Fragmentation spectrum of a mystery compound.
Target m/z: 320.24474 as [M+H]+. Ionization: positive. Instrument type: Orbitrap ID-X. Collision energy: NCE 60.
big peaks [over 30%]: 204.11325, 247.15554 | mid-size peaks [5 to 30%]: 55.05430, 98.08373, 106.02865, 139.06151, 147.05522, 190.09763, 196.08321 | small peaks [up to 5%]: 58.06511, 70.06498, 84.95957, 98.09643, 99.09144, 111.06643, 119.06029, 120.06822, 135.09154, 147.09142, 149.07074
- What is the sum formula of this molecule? C17H29N5O
- Structure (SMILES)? CCN(CC)CCNC(=O)c1ccc(N2CCN(C)CC2)nc1
- Proposed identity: N-[2-(diethylamino)ethyl]-6-(4-methyl-1-piperazinyl)nicotinamide
